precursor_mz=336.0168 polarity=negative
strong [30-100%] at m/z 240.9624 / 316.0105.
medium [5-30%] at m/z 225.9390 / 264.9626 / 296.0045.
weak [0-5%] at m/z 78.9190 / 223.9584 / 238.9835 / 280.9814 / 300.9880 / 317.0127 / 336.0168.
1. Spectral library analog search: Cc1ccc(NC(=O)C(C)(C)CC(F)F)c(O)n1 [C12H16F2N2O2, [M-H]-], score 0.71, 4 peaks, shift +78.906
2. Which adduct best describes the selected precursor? [M-H]-
3. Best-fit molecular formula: C11H14BrF2N3O2
4. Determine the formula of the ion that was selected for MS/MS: C11H13BrF2N3O2-
5. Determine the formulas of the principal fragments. 316.0105 C11H12BrFN3O2-, 296.0045 C11H11BrN3O2-, 240.9624 C8H6BrN2O2-
6. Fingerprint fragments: 78.9190 = bromide
7. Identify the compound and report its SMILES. C(=O)(Nc1cnc(OC)c(Br)c1C)N(C)CC(F)F
8. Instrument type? Bruker timsTOF Pro 2
9. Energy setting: 20 eV
10. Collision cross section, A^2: 163.8
